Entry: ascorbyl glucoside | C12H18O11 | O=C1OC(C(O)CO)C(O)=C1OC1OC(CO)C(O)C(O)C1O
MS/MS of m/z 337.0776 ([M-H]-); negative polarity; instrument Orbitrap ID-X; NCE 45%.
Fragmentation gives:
Tall, 30-100%: 71.0134 [C3H3O2-]; 85.0291 [C4H5O2-]; 113.0241 [C5H5O3-]; 113.9956 [C4H2O4-]; 174.0167 [C6H6O6-] | Medium, 5-30%: 59.0134 [C2H3O2-]; 68.9978 [C3HO2-]; 99.0084 [C4H3O3-]; 115.0032 [C4H3O4-]; 157.0139 [C6H5O5-]; 277.0559 [C10H13O9-]
